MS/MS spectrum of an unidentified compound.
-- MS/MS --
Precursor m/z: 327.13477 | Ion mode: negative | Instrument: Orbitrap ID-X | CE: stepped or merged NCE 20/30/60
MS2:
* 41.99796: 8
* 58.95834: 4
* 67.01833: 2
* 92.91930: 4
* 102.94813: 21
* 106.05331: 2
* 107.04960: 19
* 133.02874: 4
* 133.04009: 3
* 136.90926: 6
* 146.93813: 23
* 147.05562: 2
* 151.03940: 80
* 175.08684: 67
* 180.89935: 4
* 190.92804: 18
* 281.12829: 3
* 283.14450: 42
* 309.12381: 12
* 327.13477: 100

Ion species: [M-H]-
Monoisotopic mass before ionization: 328.1423
Formula, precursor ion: C18H19N2O4-
Which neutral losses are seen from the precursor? H2O (water) to 309.12381; CO2 (carbon dioxide) to 283.14450
Do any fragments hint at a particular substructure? 41.99796 = cyanate
Formula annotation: C18H20N2O4
Groups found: carboxylic acid, amide, lactam, benzene ring
Connectivity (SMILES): O=C(O)C1CC=CCC1C(=O)Nc1ccc(N2CCCC2=O)cc1
